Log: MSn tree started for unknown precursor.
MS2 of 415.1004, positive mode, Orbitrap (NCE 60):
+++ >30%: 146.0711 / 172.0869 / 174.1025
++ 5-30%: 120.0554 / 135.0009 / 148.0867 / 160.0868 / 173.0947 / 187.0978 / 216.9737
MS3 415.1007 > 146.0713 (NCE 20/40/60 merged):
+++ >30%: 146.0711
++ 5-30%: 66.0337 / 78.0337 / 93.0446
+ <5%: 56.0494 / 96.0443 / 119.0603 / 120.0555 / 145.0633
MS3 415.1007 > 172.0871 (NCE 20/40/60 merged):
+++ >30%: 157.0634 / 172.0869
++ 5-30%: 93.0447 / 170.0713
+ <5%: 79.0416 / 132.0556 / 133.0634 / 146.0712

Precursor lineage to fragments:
C18H19N6O2S2+ -(C10H11N3O2S2)-> C8H8N3+
C18H19N6O2S2+ -(C8H9N3O2S2)-> C10H10N3+
1. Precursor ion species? [M+H]+
2. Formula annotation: C18H18N6O2S2
3. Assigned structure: c12cccc(S(=O)(=O)N3CCC(c4nc5cccnc5n4CC)C3)c1nsn2
4. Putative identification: 4-[(3-{3-ETHYL-3H-IMIDAZO[4,5-B]PYRIDIN-2-YL}PYRROLIDIN-1-YL)SULFONYL]-2,1,3-BENZOTHIADIAZOLE
